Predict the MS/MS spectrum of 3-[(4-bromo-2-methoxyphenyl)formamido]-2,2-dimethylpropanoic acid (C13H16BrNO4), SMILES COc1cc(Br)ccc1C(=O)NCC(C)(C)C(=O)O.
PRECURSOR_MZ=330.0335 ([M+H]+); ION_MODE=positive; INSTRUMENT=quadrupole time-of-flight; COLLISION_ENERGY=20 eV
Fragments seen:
212.9551 100
241.9816 3
284.0283 13
312.0232 47
330.0334 10
